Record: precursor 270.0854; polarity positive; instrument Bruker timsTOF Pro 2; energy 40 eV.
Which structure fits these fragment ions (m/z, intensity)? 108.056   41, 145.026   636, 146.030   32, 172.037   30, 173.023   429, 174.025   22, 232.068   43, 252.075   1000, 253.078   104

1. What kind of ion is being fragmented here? [M+H]+
2. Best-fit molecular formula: C12H10F3N3O
3. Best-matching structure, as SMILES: C(=O)(Nc1ccn(C)n1)c1cccc(C(F)(F)F)c1
